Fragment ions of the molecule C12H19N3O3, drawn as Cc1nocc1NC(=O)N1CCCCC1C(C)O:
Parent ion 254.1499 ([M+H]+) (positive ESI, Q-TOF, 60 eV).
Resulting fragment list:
* 67.054: 17 "C5H7+"
* 70.066: 14 "C4H8N+"
* 82.065: 37 "C5H8N+"
* 83.073: 11 "C5H9N+"
* 84.081: 100 "C5H10N+"
* 96.081: 35 "C6H10N+"
* 97.089: 23 "C6H11N+"
* 112.112: 85 "C7H14N+"
